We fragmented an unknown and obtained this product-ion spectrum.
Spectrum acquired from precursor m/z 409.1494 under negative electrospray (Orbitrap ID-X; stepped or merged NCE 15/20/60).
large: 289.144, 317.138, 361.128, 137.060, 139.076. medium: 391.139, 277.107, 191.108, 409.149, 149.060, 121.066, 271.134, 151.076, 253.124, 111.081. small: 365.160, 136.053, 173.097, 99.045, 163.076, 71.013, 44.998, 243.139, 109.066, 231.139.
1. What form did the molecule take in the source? [M-H]-
2. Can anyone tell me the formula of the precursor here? C20H25O9-
3. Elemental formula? C20H26O9
4. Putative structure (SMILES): CC1=CC(=O)C(O)C2(C)C1CC1OC(=O)C(O)C3(O)C(C)C(O)C4(O)OCC13C42
5. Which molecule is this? 13,21-dihydroeurycomanone
